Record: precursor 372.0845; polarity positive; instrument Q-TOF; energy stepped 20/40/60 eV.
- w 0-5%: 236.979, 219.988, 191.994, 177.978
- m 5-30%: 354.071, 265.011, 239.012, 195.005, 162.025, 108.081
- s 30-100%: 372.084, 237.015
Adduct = [M+H]+
Formula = C18H17N3O2S2
Smiles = Cc1ccc(NC(=O)Cc2nc3sc4c(c3c(=O)[nH]2)CCCS4)cc1
Name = N-(4-methylphenyl)-2-{3-oxo-8,10-dithia-4,6-diazatricyclo[7.4.0.0,2,7]trideca-1(9),2(7),5-trien-5-yl}acetamide
